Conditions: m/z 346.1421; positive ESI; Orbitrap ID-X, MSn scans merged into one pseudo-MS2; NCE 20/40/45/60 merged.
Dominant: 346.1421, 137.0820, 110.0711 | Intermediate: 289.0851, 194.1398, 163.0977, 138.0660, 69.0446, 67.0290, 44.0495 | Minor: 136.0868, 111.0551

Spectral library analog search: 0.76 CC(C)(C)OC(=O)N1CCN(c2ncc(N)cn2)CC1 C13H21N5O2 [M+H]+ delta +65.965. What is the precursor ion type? [M+H]+. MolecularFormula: C17H20ClN5O. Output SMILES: CN1CCN(c2cc(NC(=O)Cc3ccc(Cl)cc3)ncn2)CC1.
